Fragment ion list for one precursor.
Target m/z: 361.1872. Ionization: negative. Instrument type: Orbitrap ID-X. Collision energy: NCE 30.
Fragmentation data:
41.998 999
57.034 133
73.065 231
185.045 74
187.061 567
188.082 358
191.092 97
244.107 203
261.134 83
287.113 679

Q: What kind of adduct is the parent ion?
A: [M-H]-
Q: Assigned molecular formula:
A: C18H26N4O4
Q: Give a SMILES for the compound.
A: CC(C)C(=O)Nc1ncccc1C(=O)NC1CN(C(=O)OC(C)(C)C)C1
